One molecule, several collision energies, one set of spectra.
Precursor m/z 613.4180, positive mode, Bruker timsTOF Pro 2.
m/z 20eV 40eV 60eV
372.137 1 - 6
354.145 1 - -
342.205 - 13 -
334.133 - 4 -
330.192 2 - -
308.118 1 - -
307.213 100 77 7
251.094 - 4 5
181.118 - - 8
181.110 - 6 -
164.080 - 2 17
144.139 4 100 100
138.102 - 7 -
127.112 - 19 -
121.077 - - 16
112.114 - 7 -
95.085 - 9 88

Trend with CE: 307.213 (C16H27N4O2+) dominant early, 144.139 (C8H18NO+) dominant late.
The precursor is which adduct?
[2M+H]+
Major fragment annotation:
307.213 C16H27N4O2+, 164.080 C8H10N3O+, 144.139 C8H18NO+, 127.112 C8H15O+, 121.077 C7H9N2+, 95.085 C7H11+
Formula:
C16H26N4O2
2D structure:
COCC1CCC(NC(=O)NC2CCc3cn[nH]c3C2)CC1
